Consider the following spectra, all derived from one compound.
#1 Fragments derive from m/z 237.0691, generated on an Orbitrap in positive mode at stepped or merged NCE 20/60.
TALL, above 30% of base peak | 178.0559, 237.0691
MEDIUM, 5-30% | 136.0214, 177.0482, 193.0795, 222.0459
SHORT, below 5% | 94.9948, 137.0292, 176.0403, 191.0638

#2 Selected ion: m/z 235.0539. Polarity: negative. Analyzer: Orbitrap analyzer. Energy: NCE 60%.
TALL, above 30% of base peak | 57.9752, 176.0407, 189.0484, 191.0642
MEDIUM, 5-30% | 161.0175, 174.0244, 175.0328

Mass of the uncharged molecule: 236.0618 from 237.0691 as [M+H]+; 236.0612 from 235.0539 as [M-H]-.
Formula: C11H12N2O2S
Fragments: from the [M-H]- precursor, 191.0642 C10H11N2S-, 189.0484 C10H9N2S-, 176.0407 C9H8N2S-, 175.0328 C9H7N2S-, 161.0175 C8H5N2S-
Smiles: CCc1nc(C)c2c(C)c(C(=O)O)sc2n1
